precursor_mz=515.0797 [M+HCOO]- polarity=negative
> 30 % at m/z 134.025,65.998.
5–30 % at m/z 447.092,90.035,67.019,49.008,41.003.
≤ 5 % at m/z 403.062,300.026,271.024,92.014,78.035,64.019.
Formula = C20H12F6N4O3
Fragments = 134.025 C7H4NO2-, 67.019 C4H3O-, 65.998 C3NO-
Name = Ceapin-A7
Smiles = c1cc(Cn2cc(NC(=O)c3cc(-c4ccco4)on3)cn2)c(C(F)(F)F)cc1C(F)(F)F
Instrument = Orbitrap ID-X, MSn scans merged into one pseudo-MS2
Collision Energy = stepped or merged NCE 15/20/40/60
